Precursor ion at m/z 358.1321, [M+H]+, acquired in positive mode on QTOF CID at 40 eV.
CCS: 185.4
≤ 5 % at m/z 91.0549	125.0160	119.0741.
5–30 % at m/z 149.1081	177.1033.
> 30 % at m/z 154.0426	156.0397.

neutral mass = 357.1244
precursor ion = C19H21ClN3O2+
fragments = 154.0426 C8H9ClN+; 149.1081 C9H13N2+; 125.0160 C7H6Cl+; 91.0549 C7H7+
diagnostic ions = 125.0160 = chlorobenzyl
formula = C19H20ClN3O2
rdbe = 11
groups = amide; lactam; aniline nitrogen; benzene ring; aryl chloride
smiles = Cc1ccc(Cl)cc1NCC(=O)N1c2ccccc2NC(=O)C1(C)C
name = 4-{2-[(5-chloro-2-methylphenyl)amino]acetyl}-3,3-dimethyl-1,2,3,4-tetrahydroquinoxalin-2-one
